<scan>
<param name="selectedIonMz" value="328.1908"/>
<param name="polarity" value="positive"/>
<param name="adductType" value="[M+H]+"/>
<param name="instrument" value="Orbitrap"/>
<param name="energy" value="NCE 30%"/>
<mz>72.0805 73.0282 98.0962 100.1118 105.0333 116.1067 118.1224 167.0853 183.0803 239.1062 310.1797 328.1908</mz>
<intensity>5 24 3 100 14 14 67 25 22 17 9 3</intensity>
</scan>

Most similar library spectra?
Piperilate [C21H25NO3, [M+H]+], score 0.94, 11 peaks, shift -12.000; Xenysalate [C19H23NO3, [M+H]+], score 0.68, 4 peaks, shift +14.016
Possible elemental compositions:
C11H27FN5O3P (-0.1 ppm), C20H25NO3 (+0.2 ppm), C15H28F3NOS (-2.6 ppm), C15H25F4NO2 (+4.2 ppm), C13H22FN7O2 (+5.0 ppm); 15 CHNOPSFCl formulas within 5 ppm
Which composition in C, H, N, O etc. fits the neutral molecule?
C20H25NO3
Fragment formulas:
167.0853 C13H11+; 118.1224 C6H16NO+; 100.1118 C6H14N+
Loss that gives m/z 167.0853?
C7H15NO3
What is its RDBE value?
9
What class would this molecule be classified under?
Benzenoids > Benzene and substituted derivatives > Diphenylmethanes
Please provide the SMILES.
CCN(CC)CCOC(=O)C(O)(c1ccccc1)c1ccccc1
Identity:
Benactyzine
